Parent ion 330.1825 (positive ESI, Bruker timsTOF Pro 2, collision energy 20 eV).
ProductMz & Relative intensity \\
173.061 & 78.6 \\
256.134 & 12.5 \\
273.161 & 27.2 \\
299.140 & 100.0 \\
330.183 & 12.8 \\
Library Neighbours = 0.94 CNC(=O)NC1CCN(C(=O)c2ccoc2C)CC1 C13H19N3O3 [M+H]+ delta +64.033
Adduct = [M+H]+
Neutral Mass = 329.1739
Formula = C18H23N3O3
Fragments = 299.140 C17H19N2O3+; 273.161 C16H21N2O2+; 256.134 C16H18NO2+; 173.061 C11H9O2+
Smiles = CCc1ccc2occ(C(=O)N3CCC(NC(=O)NC)CC3)c2c1
Name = 1-[1-(5-ethyl-1-benzofuran-3-carbonyl)piperidin-4-yl]-3-methylurea
